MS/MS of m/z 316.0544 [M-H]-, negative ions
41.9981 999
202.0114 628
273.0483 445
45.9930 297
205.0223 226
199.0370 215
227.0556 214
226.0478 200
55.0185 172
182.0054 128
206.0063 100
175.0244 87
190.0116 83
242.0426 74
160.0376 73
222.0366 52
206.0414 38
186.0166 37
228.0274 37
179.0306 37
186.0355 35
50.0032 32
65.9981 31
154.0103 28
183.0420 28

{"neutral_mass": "317.0623", "formula": "C12H10F3N3O4", "neutral_losses": "CHNO (isocyanic acid) to 273.0483", "diagnostic_ions": "41.9981 = cyanate", "class": "Azolidines / Imidazolidines", "smiles": "CC1(C)NC(=O)N(c2ccc([N+](=O)[O-])c(C(F)(F)F)c2)C1=O", "name": "nilutamide", "instrument": "Orbitrap ID-X", "collision_energy": "60% (normalized)"}
